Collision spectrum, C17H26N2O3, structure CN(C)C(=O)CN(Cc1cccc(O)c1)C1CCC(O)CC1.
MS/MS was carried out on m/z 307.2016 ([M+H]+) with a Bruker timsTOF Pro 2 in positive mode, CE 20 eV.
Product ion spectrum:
107.050 15
136.077 18
199.145 2
209.130 64
234.149 47
307.202 100
CCS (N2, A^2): 176.2
